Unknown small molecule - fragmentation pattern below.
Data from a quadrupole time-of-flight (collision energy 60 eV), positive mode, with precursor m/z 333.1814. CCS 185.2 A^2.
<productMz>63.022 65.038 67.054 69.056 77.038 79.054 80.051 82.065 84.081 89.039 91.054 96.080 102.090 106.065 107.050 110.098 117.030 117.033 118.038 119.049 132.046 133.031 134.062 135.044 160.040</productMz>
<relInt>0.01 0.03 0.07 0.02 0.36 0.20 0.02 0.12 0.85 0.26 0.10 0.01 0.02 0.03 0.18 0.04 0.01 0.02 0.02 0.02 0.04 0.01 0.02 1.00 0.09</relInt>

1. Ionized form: [M+H]+
2. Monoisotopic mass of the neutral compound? 332.1736
3. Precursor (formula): C18H25N2O4+
4. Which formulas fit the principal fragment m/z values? 135.044 C8H7O2+, 107.050 C7H7O+, 91.054 C7H7+, 89.039 C7H5+, 84.081 C5H10N+, 82.065 C5H8N+, 79.054 C6H7+, 77.038 C6H5+
5. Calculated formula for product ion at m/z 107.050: C7H7O+
6. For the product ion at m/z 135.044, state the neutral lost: C10H18N2O2
7. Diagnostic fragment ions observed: 91.054 = benzyl/tropylium; 84.081 = tetrahydropyridinium (piperidine type); 77.038 = phenyl
8. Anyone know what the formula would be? C18H24N2O4
9. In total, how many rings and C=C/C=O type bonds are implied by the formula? 8
10. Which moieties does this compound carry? carboxylic acid, urea, benzene ring, piperidine
11. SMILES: O=C(O)c1cccc(CNC(=O)N2CCC(OC3CCC3)CC2)c1
12. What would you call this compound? 3-{[(4-cyclobutoxypiperidine-1-carbonyl)amino]methyl}benzoic acid
